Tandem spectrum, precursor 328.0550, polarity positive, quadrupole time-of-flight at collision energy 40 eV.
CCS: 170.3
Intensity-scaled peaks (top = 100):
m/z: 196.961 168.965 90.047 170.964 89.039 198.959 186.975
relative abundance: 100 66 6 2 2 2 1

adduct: [M+H]+
precursor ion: C14H19BrNO3+
fragments: 196.961 C8H6BrO+, 168.965 C7H6Br+, 90.047 C7H6+
formula: C14H18BrNO3
rdbe: 6
smiles: Cc1cc(Br)cc(C(=O)NC(CC(C)C)C(=O)O)c1
